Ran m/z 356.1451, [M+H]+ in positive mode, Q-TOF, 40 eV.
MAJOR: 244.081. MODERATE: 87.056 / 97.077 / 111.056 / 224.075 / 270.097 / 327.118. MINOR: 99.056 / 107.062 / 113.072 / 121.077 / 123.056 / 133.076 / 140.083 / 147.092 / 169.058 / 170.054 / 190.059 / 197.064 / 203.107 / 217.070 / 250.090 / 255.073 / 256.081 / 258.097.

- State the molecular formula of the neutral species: C14H16F3N7O
- Give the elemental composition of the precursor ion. C14H17F3N7O+
- Identify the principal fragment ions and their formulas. 327.118 C13H14F3N6O+, 270.097 C11H11F3N5+, 244.081 C9H9F3N5+, 224.075 C9H8F2N5+, 87.056 C3H7N2O+
- Suggested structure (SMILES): C1CNC(=O)N1C1CN(c2nn3c(C(F)(F)F)nnc3c(C)c2C)C1
